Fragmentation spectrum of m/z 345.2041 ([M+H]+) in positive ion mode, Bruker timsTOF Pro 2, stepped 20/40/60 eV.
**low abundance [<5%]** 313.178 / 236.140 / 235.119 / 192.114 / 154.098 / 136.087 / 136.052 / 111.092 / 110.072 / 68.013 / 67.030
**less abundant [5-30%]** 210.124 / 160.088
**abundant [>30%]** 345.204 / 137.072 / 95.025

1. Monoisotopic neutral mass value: 344.1961
2. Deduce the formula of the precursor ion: C17H25N6O2+
3. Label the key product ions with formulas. 236.140 C12H18N3O2+; 210.124 C10H16N3O2+; 160.088 C9H10N3+; 137.072 C7H9N2O+; 95.025 C4H3N2O+
4. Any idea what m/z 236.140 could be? C12H18N3O2+
5. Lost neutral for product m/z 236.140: C5H7N3
6. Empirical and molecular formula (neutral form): C17H24N6O2
7. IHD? 9
8. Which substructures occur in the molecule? amide, methoxy, pyrrolidine, imidazole
9. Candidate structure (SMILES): COC1CC(c2nc(C3CC3)n[nH]2)N(C(=O)c2cn(C(C)C)cn2)C1
